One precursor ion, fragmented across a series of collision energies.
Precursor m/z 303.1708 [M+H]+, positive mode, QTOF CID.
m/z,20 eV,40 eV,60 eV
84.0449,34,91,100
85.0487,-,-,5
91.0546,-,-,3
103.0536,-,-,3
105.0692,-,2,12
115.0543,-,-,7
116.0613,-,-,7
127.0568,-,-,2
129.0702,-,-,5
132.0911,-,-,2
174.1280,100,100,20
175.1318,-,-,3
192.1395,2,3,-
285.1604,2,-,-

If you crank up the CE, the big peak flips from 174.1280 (C12H16N+) to 84.0449 (C4H6NO+).
Fragments: 174.1280 C12H16N+, 105.0692 C8H9+, 84.0449 C4H6NO+
Formula: C17H22N2O3
Smiles: O=C1CCC(C(=O)N2CCC(c3ccccc3CO)CC2)N1
